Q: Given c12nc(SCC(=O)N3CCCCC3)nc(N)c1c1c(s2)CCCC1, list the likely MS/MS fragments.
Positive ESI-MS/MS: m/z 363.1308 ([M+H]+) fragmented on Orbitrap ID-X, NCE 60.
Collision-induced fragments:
mz,intensity,formula
163.0322,4,
191.0637,100,C10H11N2S+
250.0465,41,C11H12N3S2+
278.0418,9,C12H12N3OS2+
